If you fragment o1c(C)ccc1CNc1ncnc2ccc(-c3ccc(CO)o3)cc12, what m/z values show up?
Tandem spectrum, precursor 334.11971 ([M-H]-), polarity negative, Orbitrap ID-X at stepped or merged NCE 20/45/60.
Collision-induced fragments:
# mass	abundance	ion
334.11827	1000	C19H16N3O3-
240.07707	149	C13H10N3O2-
220.05092	135	C13H6N3O-
168.05638	75
210.06661	54	C12H8N3O-
238.06146	53	C13H8N3O2-
206.07164	50	C13H8N3-
192.05607	43	C12H6N3-
195.05559	36	C12H7N2O-
264.07752	35
262.09774	33	C16H12N3O-
57.03417	28
182.07213	24	C11H8N3-
239.08173	23	C14H11N2O2-
292.10825	22	C17H14N3O2-
266.09274	20
